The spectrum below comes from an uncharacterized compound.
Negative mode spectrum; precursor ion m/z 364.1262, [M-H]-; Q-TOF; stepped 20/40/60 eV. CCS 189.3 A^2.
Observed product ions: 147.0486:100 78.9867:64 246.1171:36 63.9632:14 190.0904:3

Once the [M-H]- adduct is accounted for, M = 364.1262 + 1.0073 = 365.1335 Da.
Accurate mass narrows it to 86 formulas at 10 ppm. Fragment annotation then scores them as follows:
C13H21F2N5O3S +0.4 ppm, 100%
C15H27NO5S2 +1.1 ppm, 100%
C17H24N3O2PS +2.2 ppm, 100%
C16H20FN5O2S +3.6 ppm, 100%
Result: C15H27NO5S2 (+1.1 ppm, RDBE 3). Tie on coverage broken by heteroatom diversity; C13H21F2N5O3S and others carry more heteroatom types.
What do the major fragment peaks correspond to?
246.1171 C11H20NO3S-, loss of C4H6O2S
147.0486 C6H11O2S-, loss of C9H15NO3S
78.9867 CH3O2S-, loss of C14H23NO3S
63.9632 O2S-, loss of C15H26NO3S
Putative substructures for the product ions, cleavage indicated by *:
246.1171 *N(CCCC)C(=O)CS(=O)(=O)C1CCCC1
147.0486 *CS(=O)(=O)C1CCCC1
Final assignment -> N-butyl-2-(cyclopentanesulfonyl)-N-(1,1-dioxo-1lambda6-thiolan-3-yl)acetamide, C15H27NO5S2, CCCCN(C(=O)CS(=O)(=O)C1CCCC1)C1CCS(=O)(=O)C1
Positional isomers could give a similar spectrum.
